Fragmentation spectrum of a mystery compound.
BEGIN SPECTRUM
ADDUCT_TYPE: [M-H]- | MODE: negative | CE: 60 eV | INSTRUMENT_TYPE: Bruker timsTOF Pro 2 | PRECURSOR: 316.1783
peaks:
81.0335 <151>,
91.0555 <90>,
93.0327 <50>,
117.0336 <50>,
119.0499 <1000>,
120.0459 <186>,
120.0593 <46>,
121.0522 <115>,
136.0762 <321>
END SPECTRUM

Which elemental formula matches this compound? C16H23N5O2
Functional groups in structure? phenol; tertiary amine; urea; benzene ring; pyrazole
Which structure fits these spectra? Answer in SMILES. CC(NC(=O)Nc1ccn(CCN(C)C)n1)c1cccc(O)c1
Identity: 3-{1-[2-(dimethylamino)ethyl]-1H-pyrazol-3-yl}-1-[(1S)-1-(3-hydroxyphenyl)ethyl]urea
